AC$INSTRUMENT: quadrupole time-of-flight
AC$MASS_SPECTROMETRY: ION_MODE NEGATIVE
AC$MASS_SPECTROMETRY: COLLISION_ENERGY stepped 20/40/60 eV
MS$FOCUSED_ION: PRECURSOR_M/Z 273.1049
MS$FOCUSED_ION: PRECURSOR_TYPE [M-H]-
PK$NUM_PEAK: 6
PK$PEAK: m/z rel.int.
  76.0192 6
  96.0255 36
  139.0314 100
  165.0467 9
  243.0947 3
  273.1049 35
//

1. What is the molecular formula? C15H15FN2O2
2. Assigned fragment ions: 165.0467 C8H6FN2O-, 139.0314 C6H4FN2O-, 96.0255 C5H3FN-, 76.0192 C5H2N-
3. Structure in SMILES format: O=C(NC(CO)Cc1ccccc1)c1cncc(F)c1
